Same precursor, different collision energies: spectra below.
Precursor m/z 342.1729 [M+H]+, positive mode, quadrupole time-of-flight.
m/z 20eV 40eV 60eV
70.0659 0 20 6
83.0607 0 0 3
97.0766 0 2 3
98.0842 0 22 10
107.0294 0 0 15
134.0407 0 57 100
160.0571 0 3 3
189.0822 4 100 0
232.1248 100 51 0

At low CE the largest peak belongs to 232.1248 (C13H15FN3+); by high CE, 134.0407 (C8H5FN+) is largest.
FORMULA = C18H20FN5O
SMILES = C(c1ccc(C#N)c(F)c1)N1CCN(C)C(c2nc(C3CC3)no2)C1
